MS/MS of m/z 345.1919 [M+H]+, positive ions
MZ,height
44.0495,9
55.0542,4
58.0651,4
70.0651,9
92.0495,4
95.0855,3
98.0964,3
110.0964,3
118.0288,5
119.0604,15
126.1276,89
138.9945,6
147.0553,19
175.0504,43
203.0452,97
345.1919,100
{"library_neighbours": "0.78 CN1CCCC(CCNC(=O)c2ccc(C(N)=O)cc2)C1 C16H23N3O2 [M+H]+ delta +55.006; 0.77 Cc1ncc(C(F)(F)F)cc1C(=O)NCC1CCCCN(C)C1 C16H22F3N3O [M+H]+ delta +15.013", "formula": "C18H24N4O3", "fragments": "203.0452 C10H7N2O3+; 175.0504 C9H7N2O2+; 147.0553 C8H7N2O+; 126.1276 C8H16N+; 119.0604 C7H7N2+", "smiles": "N1C(=O)CNC(=O)c2ccc(C(=O)NCCC3CCN(C)CC3)cc21", "instrument": "Orbitrap ID-X", "collision_energy": "stepped or merged NCE 20/45/60"}
